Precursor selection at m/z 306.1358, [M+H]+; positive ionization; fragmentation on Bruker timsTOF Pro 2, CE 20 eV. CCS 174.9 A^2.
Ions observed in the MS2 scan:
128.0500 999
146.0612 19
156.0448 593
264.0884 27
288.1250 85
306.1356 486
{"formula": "C17H15N5O", "smiles": "CC(C)n1cc(C#N)c(NC(=O)c2ccc3ccccc3n2)n1"}
